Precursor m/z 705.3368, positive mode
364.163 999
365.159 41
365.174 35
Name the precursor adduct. [2M+Na]+
Which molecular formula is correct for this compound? C19H23N3O3
Peak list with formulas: 364.163 C19H23N3NaO3+
From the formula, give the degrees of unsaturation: 10
MS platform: Bruker timsTOF Pro 2
CE: 40 eV
Collision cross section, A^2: 262.1
